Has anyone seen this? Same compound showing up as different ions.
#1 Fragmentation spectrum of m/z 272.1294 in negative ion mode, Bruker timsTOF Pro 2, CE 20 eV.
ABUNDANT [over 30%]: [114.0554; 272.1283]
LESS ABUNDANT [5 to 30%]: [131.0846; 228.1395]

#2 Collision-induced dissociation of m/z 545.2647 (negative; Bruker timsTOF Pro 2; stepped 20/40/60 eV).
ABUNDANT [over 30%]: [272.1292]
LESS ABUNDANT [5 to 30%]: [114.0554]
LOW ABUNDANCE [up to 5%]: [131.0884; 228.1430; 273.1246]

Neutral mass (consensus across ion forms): 273.1367 from 272.1294 as [M-H]-; 273.1360 from 545.2647 as [2M-H]-
Q: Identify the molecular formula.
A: C16H19NO3
Q: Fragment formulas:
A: from the [M-H]- precursor, 228.1395 C15H18NO-; 131.0846 C10H11-; 114.0554 C5H8NO2-
Q: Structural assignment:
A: O=C(O)C1CCN(C(=O)C2CCCc3ccccc32)C1
